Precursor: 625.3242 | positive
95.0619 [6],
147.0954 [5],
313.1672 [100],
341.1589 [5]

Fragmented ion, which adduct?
[2M+H]+
Monoisotopic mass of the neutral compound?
312.1586
Which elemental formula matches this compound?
C17H20N4O2
Write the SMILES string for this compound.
CCc1cc(C(=O)NC2CCN(c3ccccn3)C2)cc(=O)[nH]1
Instrument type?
Bruker timsTOF Pro 2
Which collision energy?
stepped 20/40/60 eV
CCS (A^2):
237.5
